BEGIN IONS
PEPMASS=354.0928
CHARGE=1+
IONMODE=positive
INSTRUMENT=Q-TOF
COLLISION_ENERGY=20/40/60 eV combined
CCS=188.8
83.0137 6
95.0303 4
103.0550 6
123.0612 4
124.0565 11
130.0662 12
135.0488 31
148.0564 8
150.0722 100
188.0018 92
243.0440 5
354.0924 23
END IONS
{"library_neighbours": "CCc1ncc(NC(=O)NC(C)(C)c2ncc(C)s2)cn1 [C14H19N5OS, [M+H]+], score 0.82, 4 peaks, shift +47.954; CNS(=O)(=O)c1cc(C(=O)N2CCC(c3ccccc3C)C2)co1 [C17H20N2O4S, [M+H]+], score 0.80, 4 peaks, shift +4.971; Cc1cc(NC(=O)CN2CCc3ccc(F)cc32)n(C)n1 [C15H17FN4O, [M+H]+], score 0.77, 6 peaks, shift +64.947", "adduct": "[M+H]+", "formula": "C15H16FN3O4S", "fragments": "243.0440 C9H11N2O4S+, 188.0018 C6H6NO4S+, 150.0722 C9H9FN+, 148.0564 C9H7FN+, 124.0565 C7H7FN+, 123.0612 C8H8F+, 95.0303 C6H4F+", "groups": "amide; aniline nitrogen; sulfonamide; benzene ring; furan; aryl fluoride", "smiles": "CNS(=O)(=O)c1cc(C(=O)N2CC(Nc3ccc(F)cc3)C2)co1"}
